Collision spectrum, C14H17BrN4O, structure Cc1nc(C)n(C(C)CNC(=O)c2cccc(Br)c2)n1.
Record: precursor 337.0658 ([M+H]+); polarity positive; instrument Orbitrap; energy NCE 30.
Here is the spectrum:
240.0018, Intensität 100 <C10H11BrNO+> | 182.9440, Intensität 35 <C7H4BrO+> | 98.0711, Intensität 26 <C4H8N3+>
